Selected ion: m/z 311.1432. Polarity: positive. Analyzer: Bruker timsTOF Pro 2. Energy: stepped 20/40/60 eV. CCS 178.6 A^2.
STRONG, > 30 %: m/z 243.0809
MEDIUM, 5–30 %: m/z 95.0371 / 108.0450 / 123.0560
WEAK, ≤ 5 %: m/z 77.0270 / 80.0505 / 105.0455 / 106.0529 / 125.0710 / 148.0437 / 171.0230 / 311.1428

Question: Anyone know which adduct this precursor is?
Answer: [M+H]+
Question: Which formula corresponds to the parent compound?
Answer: C15H22N2O3S
Question: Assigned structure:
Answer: CC1(S(=O)(=O)NCc2ccc(OC3CCCC3)nc2)CC1
